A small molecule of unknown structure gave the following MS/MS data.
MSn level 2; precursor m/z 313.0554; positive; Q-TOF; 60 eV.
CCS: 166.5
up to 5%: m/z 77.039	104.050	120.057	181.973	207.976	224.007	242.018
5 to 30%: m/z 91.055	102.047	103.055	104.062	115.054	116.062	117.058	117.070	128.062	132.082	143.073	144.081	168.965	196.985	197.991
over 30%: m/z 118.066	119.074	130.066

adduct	[M+H]+
fragments	168.965 C7H6Br+, 144.081 C10H10N+, 130.066 C9H8N+
formula	C13H17BrN2O2
rdbe	6
smiles	NCCC(=O)N1CCOC(c2ccccc2Br)C1
